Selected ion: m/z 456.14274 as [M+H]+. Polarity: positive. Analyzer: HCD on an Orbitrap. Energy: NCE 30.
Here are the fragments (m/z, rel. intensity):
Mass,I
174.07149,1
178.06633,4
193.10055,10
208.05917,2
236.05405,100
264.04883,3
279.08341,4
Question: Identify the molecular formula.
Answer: C20H26FN3O4S2
Question: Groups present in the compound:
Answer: amide, lactam, sulfonamide, thioether, benzene ring, piperidine, aryl fluoride
Question: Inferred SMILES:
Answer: CS(=O)(=O)NCC1CCCCN1C(=O)C1CSC2(c3ccc(F)cc3)CCC(=O)N12
